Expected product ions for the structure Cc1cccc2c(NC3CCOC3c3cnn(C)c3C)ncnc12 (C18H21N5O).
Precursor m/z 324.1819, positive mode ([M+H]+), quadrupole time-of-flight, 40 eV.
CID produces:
109.076:100 135.092:42 137.071:49 147.092:64 159.092:36 160.087:84 210.104:34 253.145:96 277.140:31 289.145:39 294.171:36 306.172:60
